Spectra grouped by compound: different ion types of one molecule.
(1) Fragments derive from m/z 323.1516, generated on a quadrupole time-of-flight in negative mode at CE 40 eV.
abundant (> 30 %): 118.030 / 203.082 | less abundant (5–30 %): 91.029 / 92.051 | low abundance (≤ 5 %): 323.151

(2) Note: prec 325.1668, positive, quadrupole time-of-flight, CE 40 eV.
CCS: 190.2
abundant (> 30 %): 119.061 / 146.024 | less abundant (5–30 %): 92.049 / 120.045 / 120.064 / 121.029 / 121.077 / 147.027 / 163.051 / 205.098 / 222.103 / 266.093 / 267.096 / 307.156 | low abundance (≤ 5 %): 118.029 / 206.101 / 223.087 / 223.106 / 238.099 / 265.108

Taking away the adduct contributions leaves 324.1589 from 323.1516 as [M-H]-, 324.1595 from 325.1668 as [M+H]+.
formula: C18H20N4O2
fragments: from the [M-H]- precursor, 203.082 C11H11N2O2-; 118.030 C7H4NO-; 92.051 C6H6N-; 91.029 C5H3N2-
smiles: CCCNC(=O)c1ccc(NC(=O)c2ccnc(C3CC3)n2)cc1
name: 2-cyclopropyl-N-[4-(propylcarbamoyl)phenyl]pyrimidine-4-carboxamide
